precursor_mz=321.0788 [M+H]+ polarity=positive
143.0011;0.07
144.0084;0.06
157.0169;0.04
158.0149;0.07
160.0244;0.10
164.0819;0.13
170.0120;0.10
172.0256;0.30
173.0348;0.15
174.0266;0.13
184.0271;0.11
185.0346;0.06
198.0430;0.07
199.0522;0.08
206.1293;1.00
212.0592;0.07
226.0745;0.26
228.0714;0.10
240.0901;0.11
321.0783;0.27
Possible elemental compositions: C14H18F2O2S2 (-0.3 ppm), C11H15Cl2FN6 (-1.3 ppm), C11H17ClN4O3S (+1.7 ppm); 80 CHNOPSFCl formulas within 10 ppm. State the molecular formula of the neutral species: C11H17ClN4O3S. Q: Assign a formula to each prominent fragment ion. 226.0745 C10H13ClN3O+; 206.1293 C11H16N3O+; 172.0256 C6H7ClN3O+. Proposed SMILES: COc1ncc(Cl)c(N2CC(C)C(CS(N)(=O)=O)C2)n1. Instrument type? Bruker timsTOF Pro 2. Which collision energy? 40 eV. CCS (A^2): 166.9.
